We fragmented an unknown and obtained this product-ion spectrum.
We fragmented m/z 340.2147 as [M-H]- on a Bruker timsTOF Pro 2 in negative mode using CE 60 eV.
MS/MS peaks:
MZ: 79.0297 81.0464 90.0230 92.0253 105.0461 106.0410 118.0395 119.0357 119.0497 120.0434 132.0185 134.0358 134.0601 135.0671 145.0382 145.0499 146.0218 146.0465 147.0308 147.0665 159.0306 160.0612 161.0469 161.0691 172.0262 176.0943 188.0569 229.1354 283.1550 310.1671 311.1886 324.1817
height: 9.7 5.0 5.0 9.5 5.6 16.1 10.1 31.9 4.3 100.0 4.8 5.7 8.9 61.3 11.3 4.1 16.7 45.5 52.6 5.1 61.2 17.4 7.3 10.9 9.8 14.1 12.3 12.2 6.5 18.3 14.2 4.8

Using [M-H]-, the arithmetic 340.2147 + 1.0073 gives 341.2220 Da for M.
A 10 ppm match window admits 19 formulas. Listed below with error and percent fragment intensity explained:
C19H27N5O +1.2 ppm, 100%
C16H28FN5O2 -2.1 ppm, 60%
C17H32N3O2P -3.6 ppm, 66%
C18H31NO5 +5.1 ppm, 88%
m/z 229.1354: C14H17N2O- (C19H27N5O); unassigned (C18H31NO5).
Of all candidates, C19H27N5O explains the product ions best (+1.2 ppm, RDBE 9).
Taking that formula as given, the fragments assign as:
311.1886 C18H23N4O-, loss of CH3N
310.1671 C17H20N5O-, loss of C2H6
229.1354 C14H17N2O-, loss of C5H9N3
188.0569 C8H6N5O-, loss of C11H20
176.0943 C8H10N5-, loss of C11H16O
160.0612 C7H6N5-, loss of C12H20O
106.0410 C5H4N3-, loss of C14H22N2O
So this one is N-{1,1'-dimethyl-1H,1'H-[3,4'-bipyrazol]-4-yl}-decahydronaphthalene-2-carboxamide, C19H27N5O, with SMILES Cn1cc(-c2nn(C)cc2NC(=O)C2CCC3CCCCC3C2)cn1.
